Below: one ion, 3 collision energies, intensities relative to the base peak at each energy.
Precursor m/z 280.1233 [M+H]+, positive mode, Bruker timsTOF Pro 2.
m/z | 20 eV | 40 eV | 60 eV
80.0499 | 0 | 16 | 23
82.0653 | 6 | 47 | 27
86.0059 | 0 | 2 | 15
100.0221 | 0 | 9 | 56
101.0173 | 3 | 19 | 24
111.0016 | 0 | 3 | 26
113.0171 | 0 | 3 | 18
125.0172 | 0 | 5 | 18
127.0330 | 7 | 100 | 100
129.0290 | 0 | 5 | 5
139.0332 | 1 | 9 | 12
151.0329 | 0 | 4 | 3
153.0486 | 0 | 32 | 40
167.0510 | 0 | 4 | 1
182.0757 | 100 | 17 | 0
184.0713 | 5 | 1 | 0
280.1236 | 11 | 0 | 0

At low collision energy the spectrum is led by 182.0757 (C8H12N3S+); at high energy, 127.0330 (C5H7N2S+) takes over.
Question: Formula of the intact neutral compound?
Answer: C12H17N5OS
Question: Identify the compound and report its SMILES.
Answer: CCc1noc(CN2CCN(c3nccs3)CC2)n1
